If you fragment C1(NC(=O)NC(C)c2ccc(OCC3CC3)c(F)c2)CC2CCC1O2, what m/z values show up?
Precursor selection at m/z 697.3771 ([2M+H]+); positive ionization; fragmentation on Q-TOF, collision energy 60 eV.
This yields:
**intense (> 30 %)** 114.092 [C6H12NO+] 139.056 [C8H8FO+] 193.102 [C12H14FO+]
**moderate (5–30 %)** 96.079 [C6H10N+] 97.065 [C6H9O+]
**faint (≤ 5 %)** 79.054 [C6H7+] 157.096 [C7H13N2O2+]
